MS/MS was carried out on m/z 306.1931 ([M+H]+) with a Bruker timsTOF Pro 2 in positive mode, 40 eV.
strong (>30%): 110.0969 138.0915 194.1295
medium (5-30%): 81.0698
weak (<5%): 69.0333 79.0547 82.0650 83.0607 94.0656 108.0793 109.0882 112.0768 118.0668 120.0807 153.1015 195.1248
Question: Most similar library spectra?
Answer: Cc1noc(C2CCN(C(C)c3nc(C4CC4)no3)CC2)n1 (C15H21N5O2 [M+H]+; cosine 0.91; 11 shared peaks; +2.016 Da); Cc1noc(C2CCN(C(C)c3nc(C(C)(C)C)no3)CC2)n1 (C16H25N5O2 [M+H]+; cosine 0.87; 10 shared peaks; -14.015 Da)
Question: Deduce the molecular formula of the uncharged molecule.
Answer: C15H23N5O2
Question: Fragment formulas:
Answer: 194.1295 C10H16N3O+, 138.0915 C8H12NO+, 110.0969 C7H12N+, 109.0882 C7H11N+, 82.0650 C5H8N+, 81.0698 C6H9+
Question: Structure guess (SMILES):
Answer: c1(C2CCN(C(C)c3nc(C(C)C)no3)CC2)nc(C)no1
